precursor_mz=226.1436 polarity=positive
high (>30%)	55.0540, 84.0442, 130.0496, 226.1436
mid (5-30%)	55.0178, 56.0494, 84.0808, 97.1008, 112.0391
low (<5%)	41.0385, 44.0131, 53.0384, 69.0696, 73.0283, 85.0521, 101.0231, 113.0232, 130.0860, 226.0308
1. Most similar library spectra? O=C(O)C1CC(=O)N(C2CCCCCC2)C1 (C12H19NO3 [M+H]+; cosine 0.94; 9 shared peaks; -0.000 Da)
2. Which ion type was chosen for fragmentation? [M+H]+
3. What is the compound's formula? C12H19NO3
4. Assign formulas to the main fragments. 130.0496 C5H8NO3+; 97.1008 C7H13+; 84.0442 C4H6NO+; 56.0494 C3H6N+; 55.0540 C4H7+
5. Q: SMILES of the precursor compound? CC1CCC(N2CC(C(=O)O)CC2=O)CC1
6. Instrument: Orbitrap ID-X, MSn scans merged into one pseudo-MS2
7. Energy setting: merged NCE 20/30/40/60
